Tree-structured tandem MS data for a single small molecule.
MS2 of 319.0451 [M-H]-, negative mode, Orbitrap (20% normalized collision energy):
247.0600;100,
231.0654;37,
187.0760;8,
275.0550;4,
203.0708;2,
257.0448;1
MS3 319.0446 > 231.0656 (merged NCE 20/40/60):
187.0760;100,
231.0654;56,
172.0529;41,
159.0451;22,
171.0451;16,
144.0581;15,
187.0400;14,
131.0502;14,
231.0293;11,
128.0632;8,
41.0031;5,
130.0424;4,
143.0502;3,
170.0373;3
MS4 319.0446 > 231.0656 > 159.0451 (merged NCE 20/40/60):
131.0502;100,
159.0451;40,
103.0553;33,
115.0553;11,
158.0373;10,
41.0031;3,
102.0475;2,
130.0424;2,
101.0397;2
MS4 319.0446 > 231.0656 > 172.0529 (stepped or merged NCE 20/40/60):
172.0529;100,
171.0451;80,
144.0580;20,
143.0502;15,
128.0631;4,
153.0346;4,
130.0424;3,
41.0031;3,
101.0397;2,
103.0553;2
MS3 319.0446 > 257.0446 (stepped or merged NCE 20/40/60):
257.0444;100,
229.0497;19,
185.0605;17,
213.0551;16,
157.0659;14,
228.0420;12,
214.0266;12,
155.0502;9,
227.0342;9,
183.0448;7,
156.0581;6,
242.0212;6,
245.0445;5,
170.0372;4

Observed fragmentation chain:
C15H11O8- -(C2O4)-> C13H11O4-
C15H11O8- -(CH2O3)-> C14H9O5-
Question: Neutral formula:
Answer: C15H12O8
Question: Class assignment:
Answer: Benzene and substituted derivatives / Benzoic acids and derivatives
Question: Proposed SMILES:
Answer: COc1cc(O)c(C(=O)O)c(-c2c(C)cc(C(=O)O)oc2=O)c1
Question: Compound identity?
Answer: alternarian acid
